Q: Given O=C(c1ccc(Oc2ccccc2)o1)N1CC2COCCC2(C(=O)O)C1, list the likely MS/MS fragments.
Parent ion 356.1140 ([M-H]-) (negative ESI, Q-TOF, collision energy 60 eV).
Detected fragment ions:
mz,intensity
65.004,30
93.035,100
CCS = 181.9
